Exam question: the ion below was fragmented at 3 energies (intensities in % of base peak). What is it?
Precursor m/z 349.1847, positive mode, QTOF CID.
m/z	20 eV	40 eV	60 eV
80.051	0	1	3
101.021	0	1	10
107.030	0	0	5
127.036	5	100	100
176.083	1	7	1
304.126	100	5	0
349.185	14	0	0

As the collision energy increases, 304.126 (C16H16F2N3O+) gives way to 127.036 (C7H5F2+) as the dominant ion.
- Adduct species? [M+H]+
- Major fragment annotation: 304.126 C16H16F2N3O+; 127.036 C7H5F2+
- What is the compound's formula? C18H22F2N4O
- Propose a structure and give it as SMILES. CNc1cc(C(=O)N(CCN(C)C)Cc2ccc(F)c(F)c2)ccn1
